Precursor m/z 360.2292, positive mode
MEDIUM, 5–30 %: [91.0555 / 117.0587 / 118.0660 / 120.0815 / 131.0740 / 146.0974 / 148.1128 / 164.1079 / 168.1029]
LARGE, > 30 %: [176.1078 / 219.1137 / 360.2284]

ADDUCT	[M+H]+
FORMULA	C20H29N3O3
FRAGMENTS	219.1137 C12H15N2O2+, 176.1078 C11H14NO+, 168.1029 C9H14NO2+, 164.1079 C10H14NO+, 148.1128 C10H14N+, 146.0974 C10H12N+, 120.0815 C8H10N+, 118.0660 C8H8N+
SMILES	CC1(C2CC2)CN(C(=O)NCc2ccccc2N2CCOCC2)CCO1
INSTRUMENT	Bruker timsTOF Pro 2
COLLISION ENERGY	20/40/60 eV combined
